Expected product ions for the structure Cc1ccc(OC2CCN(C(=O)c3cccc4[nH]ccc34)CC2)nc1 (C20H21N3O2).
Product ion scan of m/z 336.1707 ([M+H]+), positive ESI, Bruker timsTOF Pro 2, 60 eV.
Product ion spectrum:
89.039:8; 92.050:3; 110.060:2; 116.050:100; 130.066:3
144.045:46
CCS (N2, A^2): 177.7
